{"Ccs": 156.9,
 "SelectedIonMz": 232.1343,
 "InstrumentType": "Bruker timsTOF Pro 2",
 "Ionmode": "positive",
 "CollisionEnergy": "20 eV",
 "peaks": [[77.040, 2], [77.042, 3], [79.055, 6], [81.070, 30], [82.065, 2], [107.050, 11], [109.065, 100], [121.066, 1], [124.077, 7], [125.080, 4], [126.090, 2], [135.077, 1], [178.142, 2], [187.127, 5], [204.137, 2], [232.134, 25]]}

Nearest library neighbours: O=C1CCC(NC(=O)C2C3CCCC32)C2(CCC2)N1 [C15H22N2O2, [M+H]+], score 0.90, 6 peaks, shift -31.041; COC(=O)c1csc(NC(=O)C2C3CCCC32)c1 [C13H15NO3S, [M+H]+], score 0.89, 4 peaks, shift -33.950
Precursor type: [M+H-H2O]+
Formula: C14H19NO3
Which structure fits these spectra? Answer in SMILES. C1CCC2CC12C(=O)NC1CC1C1CC1C(=O)O
